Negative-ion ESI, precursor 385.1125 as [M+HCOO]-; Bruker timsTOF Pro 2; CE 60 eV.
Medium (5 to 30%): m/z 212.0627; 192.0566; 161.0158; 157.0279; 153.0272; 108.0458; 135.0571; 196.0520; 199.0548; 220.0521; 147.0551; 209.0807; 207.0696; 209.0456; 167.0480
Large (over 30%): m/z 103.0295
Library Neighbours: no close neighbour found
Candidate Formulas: C15H15F3N4O2 (-1.2 ppm), C7H17ClF4N8O (-2.1 ppm), C21H13FN4 (+5.5 ppm), C15H24ClF2O2P (-8.1 ppm); 79 CHNOPSFCl formulas within 10 ppm
Formula: C15H15F3N4O2
Precursor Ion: C16H16F3N4O4-
Fragments: 209.0456 C11H5N4O-; 196.0520 C11H6N3O-; 192.0566 C12H6N3-; 147.0551 C8H7N2O-; 108.0458 C6H6NO-; 103.0295 C6H3N2-
Smiles: CC(=O)NC1CCC(C(F)(F)F)N(C(=O)c2ccc(C#N)cn2)C1
